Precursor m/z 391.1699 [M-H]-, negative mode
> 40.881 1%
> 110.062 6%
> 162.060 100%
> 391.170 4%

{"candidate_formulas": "C20H28N2O4S (+0.5 ppm), C28H24O2 (-1.2 ppm), C16H32F3O3PS (+2.5 ppm), C20H25FN2O5 (+6.2 ppm); 103 CHNOPSFCl formulas within 10 ppm", "formula": "C20H28N2O4S", "fragments": "162.060 C6H12NO2S-, 110.062 C6H8NO-", "smiles": "CC1CCS(=O)(=O)CCN1C(=O)NC1CC2(CCCC2)Oc2ccccc21", "instrument": "Bruker timsTOF Pro 2", "collision_energy": "20 eV", "ccs": "205.8"}
